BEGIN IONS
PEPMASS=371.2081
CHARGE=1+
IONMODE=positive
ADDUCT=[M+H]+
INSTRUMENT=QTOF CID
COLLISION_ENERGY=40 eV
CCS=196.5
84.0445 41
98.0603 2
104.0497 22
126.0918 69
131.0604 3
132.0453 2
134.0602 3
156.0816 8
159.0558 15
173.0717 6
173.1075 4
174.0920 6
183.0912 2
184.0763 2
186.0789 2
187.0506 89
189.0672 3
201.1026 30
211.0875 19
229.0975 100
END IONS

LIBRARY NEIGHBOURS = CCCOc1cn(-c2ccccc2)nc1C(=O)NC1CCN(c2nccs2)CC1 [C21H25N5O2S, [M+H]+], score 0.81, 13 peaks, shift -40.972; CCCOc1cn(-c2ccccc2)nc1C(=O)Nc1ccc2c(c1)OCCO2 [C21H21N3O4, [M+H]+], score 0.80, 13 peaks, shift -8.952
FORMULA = C20H26N4O3
FRAGMENTS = 229.0975 C13H13N2O2+; 187.0506 C10H7N2O2+; 126.0918 C7H12NO+
GROUPS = amide; lactam; benzene ring; pyrazole
SMILES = CCCOc1cn(-c2ccccc2)nc1C(=O)NC1CC(=O)N(C(C)C)C1
